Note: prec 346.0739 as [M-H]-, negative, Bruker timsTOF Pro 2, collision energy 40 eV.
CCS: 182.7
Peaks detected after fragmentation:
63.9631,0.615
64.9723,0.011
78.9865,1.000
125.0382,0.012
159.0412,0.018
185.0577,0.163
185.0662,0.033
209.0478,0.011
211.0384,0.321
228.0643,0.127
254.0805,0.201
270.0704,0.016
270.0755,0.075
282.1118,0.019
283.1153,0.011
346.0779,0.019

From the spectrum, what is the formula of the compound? C15H16F3NO3S
Identify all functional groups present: amide; benzene ring; trifluoromethyl
SMILES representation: O=C(NC1CCS(=O)(=O)C1)C1CC1c1cccc(C(F)(F)F)c1
